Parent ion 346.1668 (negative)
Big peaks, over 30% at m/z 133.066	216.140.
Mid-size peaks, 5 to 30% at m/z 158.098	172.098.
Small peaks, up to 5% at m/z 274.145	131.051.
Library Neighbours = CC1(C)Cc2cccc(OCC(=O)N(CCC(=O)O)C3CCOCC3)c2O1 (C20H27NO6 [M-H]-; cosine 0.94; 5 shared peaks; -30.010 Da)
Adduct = [M-H]-
Formula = C19H25NO5
Smiles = O=C(O)CCN(C(=O)COc1ccc2c(c1)CCC2)C1CCOCC1
Instrument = Bruker timsTOF Pro 2
Collision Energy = 40 eV
Ccs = 190.3
